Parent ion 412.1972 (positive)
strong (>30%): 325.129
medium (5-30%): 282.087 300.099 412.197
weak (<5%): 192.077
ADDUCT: [M+H]+
FORMULA: C21H25N5O4
SMILES: N(CCN1CCOCC1)C(=O)c1cn(C)c2c(=O)n(-c3ccc(C)cc3)c(=O)[nH]c12
INSTRUMENT: Orbitrap ID-X
COLLISION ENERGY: NCE 30%
